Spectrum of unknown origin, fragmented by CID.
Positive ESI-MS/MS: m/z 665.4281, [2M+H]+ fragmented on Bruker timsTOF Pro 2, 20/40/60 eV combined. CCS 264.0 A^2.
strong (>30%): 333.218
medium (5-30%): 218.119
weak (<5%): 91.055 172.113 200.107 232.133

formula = C19H28N2O3
smiles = CC1CN(Cc2ccc(C(=O)N3CCCC3CO)cc2)CC(C)O1
